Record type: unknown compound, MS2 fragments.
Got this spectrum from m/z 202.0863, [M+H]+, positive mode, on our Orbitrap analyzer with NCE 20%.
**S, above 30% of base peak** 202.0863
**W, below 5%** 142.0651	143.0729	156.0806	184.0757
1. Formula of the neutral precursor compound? C12H11NO2
2. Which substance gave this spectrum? 3-(quinolin-7-yl)propanoic acid
3. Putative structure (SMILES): O=C(O)CCc1ccc2cccnc2c1
